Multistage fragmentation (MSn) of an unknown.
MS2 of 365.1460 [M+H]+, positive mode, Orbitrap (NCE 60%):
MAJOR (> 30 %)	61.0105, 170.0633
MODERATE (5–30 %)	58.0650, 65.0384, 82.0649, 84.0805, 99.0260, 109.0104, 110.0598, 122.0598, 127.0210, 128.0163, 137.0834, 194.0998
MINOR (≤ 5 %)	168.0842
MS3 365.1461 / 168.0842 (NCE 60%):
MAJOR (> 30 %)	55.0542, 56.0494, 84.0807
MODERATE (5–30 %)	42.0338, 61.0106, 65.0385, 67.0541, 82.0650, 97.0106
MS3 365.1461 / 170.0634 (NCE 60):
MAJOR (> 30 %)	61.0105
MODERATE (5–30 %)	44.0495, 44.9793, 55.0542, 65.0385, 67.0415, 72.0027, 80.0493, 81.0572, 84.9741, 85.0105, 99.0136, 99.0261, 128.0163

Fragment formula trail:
C17H25N4OS2+, minus C8H11N3OS gives C9H14NS+
Formula: C17H24N4OS2
Smiles: CCCc1nnsc1C(=O)NCCN1CCC(c2cccs2)CC1
